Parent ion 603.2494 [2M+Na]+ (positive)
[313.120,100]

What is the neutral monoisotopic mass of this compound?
290.1300
What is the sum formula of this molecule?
C12H22N2O4S
Top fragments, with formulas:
313.120 C12H22N2NaO4S+
Instrument:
Bruker timsTOF Pro 2
CE:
40 eV
Collision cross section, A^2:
230.5
